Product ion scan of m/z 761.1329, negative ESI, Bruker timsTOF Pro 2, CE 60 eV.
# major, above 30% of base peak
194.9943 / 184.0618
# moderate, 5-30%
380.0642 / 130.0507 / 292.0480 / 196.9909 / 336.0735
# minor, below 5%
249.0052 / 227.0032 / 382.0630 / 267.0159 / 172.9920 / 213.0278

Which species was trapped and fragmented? [2M-H]-. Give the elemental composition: C14H15ClF3N3O4. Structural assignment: O=C(O)C1CN(C(=O)CCNc2ncc(C(F)(F)F)cc2Cl)CCO1. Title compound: 4-(3-{[3-chloro-5-(trifluoromethyl)pyridin-2-yl]amino}propanoyl)morpholine-2-carboxylic acid.
